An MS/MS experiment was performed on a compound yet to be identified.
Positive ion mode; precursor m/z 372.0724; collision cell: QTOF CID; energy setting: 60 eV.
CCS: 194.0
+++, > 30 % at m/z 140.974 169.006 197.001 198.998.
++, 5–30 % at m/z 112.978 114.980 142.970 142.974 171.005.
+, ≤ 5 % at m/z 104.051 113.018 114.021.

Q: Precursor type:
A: [M+Na]+
Q: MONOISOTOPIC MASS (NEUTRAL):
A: 349.0829
Q: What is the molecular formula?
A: C16H16ClN3O4
Q: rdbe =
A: 10
Q: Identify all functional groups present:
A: amide, benzene ring, pyrrolidine, aryl chloride
Q: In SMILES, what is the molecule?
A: Cc1nc(C2CCCN2C(=O)c2cc(Cl)c3c(c2)OCCO3)no1
